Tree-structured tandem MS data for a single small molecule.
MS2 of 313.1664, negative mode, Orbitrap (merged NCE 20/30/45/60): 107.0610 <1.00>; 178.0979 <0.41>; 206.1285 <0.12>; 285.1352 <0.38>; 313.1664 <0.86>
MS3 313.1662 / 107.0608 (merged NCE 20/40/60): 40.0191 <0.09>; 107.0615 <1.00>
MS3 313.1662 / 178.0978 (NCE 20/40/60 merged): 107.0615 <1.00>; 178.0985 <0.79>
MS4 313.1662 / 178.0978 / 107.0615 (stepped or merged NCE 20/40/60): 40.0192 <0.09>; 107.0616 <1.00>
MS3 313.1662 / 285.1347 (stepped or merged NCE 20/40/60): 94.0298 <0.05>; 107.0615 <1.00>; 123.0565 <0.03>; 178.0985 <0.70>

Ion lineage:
C17H21N4O2-, minus C11H14N2O2 gives C6H7N2-
C17H21N4O2-, minus C8H9NO gives C9H12N3O-, minus C3H5NO gives C6H7N2-
C17H21N4O2-, minus C2H4 gives C15H17N4O2-
Adduct: [M-H]-
Formula: C17H22N4O2
Smiles: c12nc(C)[nH]c1CC(C(=O)NCc1cccnc1OCC)CC2
